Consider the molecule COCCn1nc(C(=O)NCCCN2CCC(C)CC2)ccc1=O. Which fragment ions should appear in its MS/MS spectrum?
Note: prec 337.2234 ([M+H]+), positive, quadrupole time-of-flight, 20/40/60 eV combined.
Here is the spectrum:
Big peaks (30-100%): 178.062, 181.061, 238.119, 337.224
Mid-size peaks (5-30%): 148.051, 151.051, 206.093, 210.088
Small peaks (0-5%): 112.112, 120.045, 123.019, 180.076
Ion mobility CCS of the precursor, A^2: 186.2
